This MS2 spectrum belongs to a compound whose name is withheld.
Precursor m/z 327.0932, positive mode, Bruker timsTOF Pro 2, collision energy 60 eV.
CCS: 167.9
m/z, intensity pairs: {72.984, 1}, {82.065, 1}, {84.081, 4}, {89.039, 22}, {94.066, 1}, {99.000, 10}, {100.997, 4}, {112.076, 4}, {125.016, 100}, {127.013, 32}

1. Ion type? [M+H]+
2. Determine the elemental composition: C15H19ClN2O2S
3. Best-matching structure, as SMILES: NC(=O)C1CCN(C(=O)CSCc2ccc(Cl)cc2)CC1
